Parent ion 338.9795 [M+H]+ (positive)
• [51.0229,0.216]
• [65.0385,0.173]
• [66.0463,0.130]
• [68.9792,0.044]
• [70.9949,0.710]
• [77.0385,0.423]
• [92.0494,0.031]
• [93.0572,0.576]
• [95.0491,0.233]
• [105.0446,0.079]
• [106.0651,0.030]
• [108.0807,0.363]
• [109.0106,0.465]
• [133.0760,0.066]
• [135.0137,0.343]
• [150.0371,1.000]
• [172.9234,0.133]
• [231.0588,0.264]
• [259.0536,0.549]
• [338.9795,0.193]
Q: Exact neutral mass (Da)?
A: 337.9725
Q: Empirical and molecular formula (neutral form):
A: C13H11BrN2O2S
Q: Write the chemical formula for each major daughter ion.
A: 259.0536 C13H11N2O2S+, 150.0371 C8H8NS+, 93.0572 C6H7N+
Q: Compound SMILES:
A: CN(C(=S)NC(=O)c1ccc(Br)o1)c1ccccc1
Q: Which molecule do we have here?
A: N'-(5-bromo-2-furoyl)-N-methyl-N-phenylthiourea
Q: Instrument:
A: Orbitrap ID-X, MSn scans merged into one pseudo-MS2
Q: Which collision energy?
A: merged NCE 15/20/40/60
